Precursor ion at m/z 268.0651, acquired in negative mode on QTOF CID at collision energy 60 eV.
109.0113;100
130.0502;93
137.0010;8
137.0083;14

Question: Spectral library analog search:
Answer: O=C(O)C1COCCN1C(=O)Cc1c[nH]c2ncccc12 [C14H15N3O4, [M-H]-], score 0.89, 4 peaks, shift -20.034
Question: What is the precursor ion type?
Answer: [M-H]-
Question: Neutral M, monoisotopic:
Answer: 269.0722
Question: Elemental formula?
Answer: C12H15NO4S
Question: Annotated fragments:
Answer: 130.0502 C5H8NO3-, 109.0113 C6H5S-
Question: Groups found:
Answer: carboxylic acid, amide, morpholine, thiophene
Question: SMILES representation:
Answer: O=C(O)C1COCCN1C(=O)Cc1ccc(C)s1
